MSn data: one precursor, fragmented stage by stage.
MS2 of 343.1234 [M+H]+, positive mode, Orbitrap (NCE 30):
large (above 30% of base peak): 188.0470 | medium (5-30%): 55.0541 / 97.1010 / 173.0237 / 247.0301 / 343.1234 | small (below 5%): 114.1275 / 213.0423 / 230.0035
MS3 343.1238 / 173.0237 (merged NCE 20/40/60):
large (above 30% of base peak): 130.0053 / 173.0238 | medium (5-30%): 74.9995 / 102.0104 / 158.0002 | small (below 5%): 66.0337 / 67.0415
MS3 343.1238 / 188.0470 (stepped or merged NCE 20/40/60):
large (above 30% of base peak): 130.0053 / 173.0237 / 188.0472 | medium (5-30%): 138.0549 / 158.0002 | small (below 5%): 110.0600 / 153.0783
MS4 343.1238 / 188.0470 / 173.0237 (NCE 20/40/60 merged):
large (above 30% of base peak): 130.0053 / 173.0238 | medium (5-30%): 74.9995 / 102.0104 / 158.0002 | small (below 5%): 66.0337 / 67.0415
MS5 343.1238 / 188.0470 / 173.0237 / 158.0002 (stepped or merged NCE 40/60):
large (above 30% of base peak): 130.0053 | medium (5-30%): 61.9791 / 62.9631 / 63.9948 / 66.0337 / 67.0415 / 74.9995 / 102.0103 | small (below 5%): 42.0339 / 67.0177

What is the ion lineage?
C16H24ClN2O2S+, minus C9H16NS gives C7H8ClNO2+
C16H24ClN2O2S+, minus C8H13NS gives C8H11ClNO2+, minus CH3 gives C7H8ClNO2+, minus CH3 gives C6H5ClNO2+
FORMULA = C16H23ClN2O2S
SMILES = COc1cc(NC(=S)NC2CCCCCC2)c(OC)cc1Cl
